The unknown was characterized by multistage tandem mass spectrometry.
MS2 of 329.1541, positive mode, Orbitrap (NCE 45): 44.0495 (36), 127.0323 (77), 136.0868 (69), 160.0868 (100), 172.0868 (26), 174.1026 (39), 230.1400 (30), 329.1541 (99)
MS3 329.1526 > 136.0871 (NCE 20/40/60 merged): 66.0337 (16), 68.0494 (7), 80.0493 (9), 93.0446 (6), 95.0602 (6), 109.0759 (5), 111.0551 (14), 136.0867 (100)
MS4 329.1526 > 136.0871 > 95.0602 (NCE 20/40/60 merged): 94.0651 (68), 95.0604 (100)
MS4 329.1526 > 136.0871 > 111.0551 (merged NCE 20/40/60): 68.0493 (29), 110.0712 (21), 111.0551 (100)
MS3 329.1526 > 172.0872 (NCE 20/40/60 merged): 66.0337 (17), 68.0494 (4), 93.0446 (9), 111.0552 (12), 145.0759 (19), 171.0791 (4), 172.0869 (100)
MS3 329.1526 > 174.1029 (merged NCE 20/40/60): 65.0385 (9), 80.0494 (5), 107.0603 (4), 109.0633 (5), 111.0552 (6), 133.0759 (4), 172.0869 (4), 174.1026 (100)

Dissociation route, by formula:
C16H21N6S+ -(C9H11N3S)-> C7H10N3+ -(C2H3N)-> C5H7N2+
C16H21N6S+ -(C6H11N3S)-> C10H10N3+
C16H21N6S+ -(C6H9N3S)-> C10H12N3+
What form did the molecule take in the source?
[M+H]+
What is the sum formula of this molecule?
C16H20N6S
Proper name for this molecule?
2-[5-(3-cyclopropyl-1,2,4-thiadiazol-5-yl)-octahydropyrrolo[3,4-c]pyrrol-2-yl]-4-methylpyrimidine
Structure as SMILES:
Cc1ccnc(N2CC3CN(c4nc(C5CC5)ns4)CC3C2)n1
